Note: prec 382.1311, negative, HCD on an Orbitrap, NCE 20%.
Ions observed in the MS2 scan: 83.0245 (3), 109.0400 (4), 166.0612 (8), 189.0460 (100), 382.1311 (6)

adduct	[M-H]-
formula	C19H18FN5O3
rdbe	13
groups	amide, benzene ring, pyrimidine, aryl fluoride
smiles	Cc1cc(=O)n(CC(=O)NCCn2nc(-c3ccc(F)cc3)ccc2=O)cn1
